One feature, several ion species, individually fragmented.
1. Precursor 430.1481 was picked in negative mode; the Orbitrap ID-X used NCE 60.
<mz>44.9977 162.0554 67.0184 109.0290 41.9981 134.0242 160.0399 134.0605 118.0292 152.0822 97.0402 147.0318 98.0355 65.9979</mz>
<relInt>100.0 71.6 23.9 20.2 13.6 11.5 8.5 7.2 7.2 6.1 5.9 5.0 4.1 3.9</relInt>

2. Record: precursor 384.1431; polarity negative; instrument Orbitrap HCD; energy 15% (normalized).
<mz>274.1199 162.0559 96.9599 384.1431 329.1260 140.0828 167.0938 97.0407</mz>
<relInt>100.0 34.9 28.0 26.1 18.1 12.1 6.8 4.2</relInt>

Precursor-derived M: 385.1499 from 430.1481 as [M+HCOO]-, 385.1504 from 384.1431 as [M-H]-.
FORMULA	C17H19N7O4
FRAGMENTS	from the [M+HCOO]- precursor, 162.0554 C9H8NO2-, 134.0242 C7H4NO2-, 109.0290 C6H5O2-, 67.0184 C4H3O-, 41.9981 CNO-
SMILES	Cc1oc(-c2ccco2)nc1CC(=O)N1CCN(C(=O)Cn2cnnn2)CC1
